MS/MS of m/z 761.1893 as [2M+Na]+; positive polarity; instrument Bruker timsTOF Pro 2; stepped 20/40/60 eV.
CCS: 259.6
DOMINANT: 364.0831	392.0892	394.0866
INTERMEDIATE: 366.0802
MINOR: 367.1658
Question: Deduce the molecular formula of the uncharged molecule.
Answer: C18H16ClN5O2
